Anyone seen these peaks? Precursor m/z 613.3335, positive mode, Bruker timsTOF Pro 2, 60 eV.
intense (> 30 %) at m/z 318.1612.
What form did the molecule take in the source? [2M+Na]+
MolecularFormula: C15H25N3OS
What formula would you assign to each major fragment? 318.1612 C15H25N3NaOS+
